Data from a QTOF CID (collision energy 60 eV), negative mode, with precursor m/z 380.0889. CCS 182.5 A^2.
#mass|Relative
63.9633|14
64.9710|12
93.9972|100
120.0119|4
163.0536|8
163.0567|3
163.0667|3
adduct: [M-H]-
candidate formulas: C15H19F4N3S2 (+1.4 ppm), C14H18F3N3O4S (-2.2 ppm), C11H15F3N7O3P (+9.4 ppm), C16H16F5NO4 (-9.9 ppm); 145 CHNOPSFCl formulas within 10 ppm
formula: C14H18F3N3O4S
fragments: 163.0536 C5H11N2O2S-, 120.0119 C3H6NO2S-, 93.9972 CH4NO2S-, 64.9710 HO2S-, 63.9633 O2S-
smiles: N(C)S(=O)(=O)C1CCN(C(=O)NCc2ccc(OC(F)(F)F)cc2)C1
name: 3-(methylsulfamoyl)-N-{[4-(trifluoromethoxy)phenyl]methyl}pyrrolidine-1-carboxamide
